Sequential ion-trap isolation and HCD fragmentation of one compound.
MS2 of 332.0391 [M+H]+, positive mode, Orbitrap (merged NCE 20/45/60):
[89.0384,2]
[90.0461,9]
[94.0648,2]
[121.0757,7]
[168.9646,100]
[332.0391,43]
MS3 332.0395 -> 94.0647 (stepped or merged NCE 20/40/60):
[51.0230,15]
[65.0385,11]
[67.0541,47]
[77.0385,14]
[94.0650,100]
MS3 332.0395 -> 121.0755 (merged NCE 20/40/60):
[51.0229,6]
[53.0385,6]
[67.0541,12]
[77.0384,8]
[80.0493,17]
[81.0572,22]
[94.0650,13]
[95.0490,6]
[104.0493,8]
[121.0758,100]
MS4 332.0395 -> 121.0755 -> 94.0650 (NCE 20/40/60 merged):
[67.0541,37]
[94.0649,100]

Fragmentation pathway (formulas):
C15H15BrN3O+ -(C8H6BrNO)-> C7H9N2+ -(CHN)-> C6H8N+
Question: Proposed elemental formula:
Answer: C15H14BrN3O
Question: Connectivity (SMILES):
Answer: O=C(NCc1ccc(Br)cc1)c1cc2c(nn1)CCC2
